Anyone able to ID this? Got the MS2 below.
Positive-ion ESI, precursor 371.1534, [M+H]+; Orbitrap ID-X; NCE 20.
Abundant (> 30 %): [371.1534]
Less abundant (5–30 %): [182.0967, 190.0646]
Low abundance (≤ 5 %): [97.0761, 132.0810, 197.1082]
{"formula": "C19H22N4O2S", "smiles": "Cc1cnn(C)c1S(=O)(=O)N(C)C(C)c1cccc(-c2ccncc2)c1"}
